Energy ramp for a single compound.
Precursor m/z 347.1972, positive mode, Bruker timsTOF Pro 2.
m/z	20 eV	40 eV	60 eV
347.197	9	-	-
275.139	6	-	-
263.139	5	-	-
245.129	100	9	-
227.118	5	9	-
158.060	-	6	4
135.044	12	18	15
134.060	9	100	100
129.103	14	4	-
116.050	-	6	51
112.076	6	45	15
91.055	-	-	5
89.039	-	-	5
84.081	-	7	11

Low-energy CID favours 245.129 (C14H17N2O2+), whereas high-energy CID favours 134.060 (C8H8NO+).
Q: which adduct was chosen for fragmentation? [M+H]+
Note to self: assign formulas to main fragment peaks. 245.129 C14H17N2O2+, 135.044 C8H7O2+, 134.060 C8H8NO+, 129.103 C6H13N2O+, 116.050 C8H6N+, 112.076 C6H10NO+, 84.081 C5H10N+
Chemical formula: C19H26N2O4
In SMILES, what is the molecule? CC1NC(=O)CCC1NC(=O)c1ccccc1COC1CCOCC1
